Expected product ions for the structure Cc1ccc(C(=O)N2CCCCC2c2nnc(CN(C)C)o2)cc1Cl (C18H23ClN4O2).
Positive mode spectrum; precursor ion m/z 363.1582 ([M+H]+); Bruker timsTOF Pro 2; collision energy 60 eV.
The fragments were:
89.0395|13% <C7H5+>,99.0000|5%,125.0159|100% <C7H6Cl+>,153.0109|87% <C8H6ClO+>
CCS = 186.0
